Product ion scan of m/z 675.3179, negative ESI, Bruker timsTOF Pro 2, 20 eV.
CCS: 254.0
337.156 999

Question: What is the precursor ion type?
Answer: [2M-H]-
Question: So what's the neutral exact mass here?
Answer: 338.1630
Question: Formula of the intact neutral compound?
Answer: C20H22N2O3
Question: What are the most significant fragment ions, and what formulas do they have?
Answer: 337.156 C20H21N2O3-
